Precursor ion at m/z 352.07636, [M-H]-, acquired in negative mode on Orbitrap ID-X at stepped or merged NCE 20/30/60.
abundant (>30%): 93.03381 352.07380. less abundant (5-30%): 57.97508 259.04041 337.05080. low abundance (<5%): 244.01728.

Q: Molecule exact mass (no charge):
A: 353.0834
Q: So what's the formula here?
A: C18H15N3O3S
Q: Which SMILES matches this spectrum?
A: COc1ccc(O)c(-c2csc3nc(COc4ccccc4)nn23)c1
Q: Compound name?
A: 2-[2-(Phenoxymethyl)thiazolo[3,2-b][1,2,4]triazol-6-yl]-4-methoxyphenol
